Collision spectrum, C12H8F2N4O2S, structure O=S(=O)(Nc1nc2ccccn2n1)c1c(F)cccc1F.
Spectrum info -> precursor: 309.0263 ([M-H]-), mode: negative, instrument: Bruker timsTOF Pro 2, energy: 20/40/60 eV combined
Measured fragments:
m/z	интенсивность
91.0302	13
93.0144	17
113.0212	7
114.0222	8
116.0256	6
134.0288	8
184.0446	5
198.0456	3
205.0519	6
225.0583	3
238.0093	2
261.0145	3
262.0086	3
263.0040	6
289.0192	100
309.0259	30
CCS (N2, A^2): 251.4
